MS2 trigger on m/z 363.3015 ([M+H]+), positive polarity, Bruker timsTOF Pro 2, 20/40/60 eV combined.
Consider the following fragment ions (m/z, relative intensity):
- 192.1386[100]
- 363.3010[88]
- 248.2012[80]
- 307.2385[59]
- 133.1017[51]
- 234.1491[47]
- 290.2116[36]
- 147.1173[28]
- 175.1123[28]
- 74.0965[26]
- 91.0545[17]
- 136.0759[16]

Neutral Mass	362.2933
Precursor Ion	C22H39N2O2+
Formula	C22H38N2O2
Rdbe	5
Groups	amide
Smiles	CC(C)(C)NC(=O)CC12CC3CC(C1)CC(CC(=O)NC(C)(C)C)(C3)C2
Name	N-tert-butyl-2-{3-[(tert-butylcarbamoyl)methyl]adamantan-1-yl}acetamide
